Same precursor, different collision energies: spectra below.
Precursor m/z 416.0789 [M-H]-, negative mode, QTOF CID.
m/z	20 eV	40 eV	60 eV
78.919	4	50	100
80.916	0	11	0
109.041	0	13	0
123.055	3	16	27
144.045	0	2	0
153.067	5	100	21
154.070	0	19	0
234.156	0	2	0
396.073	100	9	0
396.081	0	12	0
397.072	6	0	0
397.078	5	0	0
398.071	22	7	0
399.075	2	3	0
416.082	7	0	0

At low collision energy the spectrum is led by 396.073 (C17H20BrFN3O2-); at high energy, 78.919 (Br-) takes over.
1. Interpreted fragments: 396.073 C17H20BrFN3O2-; 153.067 C7H9N2O2-; 123.055 C6H7N2O-; 109.041 C5H5N2O-; 78.919 Br-
2. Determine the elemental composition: C17H22BrF2N3O2
3. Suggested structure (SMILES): FC(F)CN1CCOCC1C(=O)NC1CCN(c2ccccc2Br)C1
